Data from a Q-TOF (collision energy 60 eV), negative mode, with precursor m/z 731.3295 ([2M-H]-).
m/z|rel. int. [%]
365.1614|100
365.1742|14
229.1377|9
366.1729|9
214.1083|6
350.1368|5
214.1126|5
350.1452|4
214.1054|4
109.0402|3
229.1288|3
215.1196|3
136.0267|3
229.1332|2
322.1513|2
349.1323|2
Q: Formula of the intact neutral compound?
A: C20H22N4O3
Q: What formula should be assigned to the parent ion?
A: C40H43N8O6-
Q: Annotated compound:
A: 5-[4-(5-methoxy-1H-indol-3-yl)piperidine-1-carbonyl]-1H-pyrrole-3-carboxamide
Q: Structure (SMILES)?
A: COc1ccc2[nH]cc(C3CCN(C(=O)c4cc(C(N)=O)c[nH]4)CC3)c2c1
